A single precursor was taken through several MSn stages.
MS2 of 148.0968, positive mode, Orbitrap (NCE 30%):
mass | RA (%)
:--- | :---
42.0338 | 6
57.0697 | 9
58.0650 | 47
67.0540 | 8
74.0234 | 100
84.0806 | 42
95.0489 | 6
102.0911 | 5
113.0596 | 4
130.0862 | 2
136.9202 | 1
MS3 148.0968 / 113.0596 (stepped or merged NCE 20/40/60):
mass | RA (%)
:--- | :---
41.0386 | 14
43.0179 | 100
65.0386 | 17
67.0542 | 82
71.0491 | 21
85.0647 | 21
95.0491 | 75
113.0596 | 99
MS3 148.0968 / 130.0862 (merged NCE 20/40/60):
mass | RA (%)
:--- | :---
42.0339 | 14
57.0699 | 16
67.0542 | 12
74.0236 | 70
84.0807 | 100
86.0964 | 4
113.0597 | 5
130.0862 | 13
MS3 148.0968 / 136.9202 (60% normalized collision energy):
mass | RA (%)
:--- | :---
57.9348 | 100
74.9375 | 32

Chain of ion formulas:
C6H14NO3+, minus H5NO gives C6H9O2+
C6H14NO3+, minus H2O gives C6H12NO2+
What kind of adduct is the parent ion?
[M+H]+
Proposed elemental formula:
C6H13NO3
Into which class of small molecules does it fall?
Carboxylic acids and derivatives / Amino acids, peptides, and analogues
Q: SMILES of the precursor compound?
CC(O)C(C)C(N)C(=O)O
What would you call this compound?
Hydroxyisoleucine
List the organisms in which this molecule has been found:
Trigonella foenum-graecum
